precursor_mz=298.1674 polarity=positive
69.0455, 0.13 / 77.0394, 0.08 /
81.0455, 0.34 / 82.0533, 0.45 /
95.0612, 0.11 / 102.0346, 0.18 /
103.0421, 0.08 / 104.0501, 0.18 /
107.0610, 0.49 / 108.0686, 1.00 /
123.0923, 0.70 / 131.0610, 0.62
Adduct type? [M+H]+
Write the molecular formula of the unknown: C16H19N5O
Telltale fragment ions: 77.0394 = phenyl
Suggested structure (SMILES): CC(C)C(NC(=O)CNc1ccc(C#N)cc1)c1ncc[nH]1
Instrument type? Bruker timsTOF Pro 2
Which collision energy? 60 eV
Collision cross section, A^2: 177.1
